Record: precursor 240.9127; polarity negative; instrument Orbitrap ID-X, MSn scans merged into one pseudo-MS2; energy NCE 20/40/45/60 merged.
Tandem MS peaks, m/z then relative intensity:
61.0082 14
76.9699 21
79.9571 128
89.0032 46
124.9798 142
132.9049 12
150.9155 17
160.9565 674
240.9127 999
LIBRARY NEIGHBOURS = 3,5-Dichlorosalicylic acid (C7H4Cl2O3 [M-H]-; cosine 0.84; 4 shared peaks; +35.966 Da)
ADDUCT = [M-H]-
FORMULA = C6H4Cl2O4S
SMILES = O=S(=O)(O)c1cc(Cl)cc(Cl)c1O
